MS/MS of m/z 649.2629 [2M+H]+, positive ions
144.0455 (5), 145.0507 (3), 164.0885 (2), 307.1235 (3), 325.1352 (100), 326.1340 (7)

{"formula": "C19H17FN2O2", "fragments": "325.1352 C19H18FN2O2+", "name": "2-{3-[2-(3-fluorophenyl)-4-hydroxypyrrolidine-1-carbonyl]phenyl}acetonitrile", "smiles": "N#CCc1cccc(C(=O)N2CC(O)CC2c2cccc(F)c2)c1", "instrument": "Bruker timsTOF Pro 2", "collision_energy": "40 eV", "ccs": "238.6"}
